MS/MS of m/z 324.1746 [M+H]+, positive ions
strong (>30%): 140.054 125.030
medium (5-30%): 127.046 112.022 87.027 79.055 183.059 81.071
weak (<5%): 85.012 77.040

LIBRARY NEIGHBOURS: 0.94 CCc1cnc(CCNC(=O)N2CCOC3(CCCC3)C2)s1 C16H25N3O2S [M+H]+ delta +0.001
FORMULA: C16H25N3O2S
SMILES: CCc1cnc(CCNC(=O)N2CCOCC3(CCC3)C2)s1
INSTRUMENT: Bruker timsTOF Pro 2
COLLISION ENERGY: 60 eV
CCS: 178.5
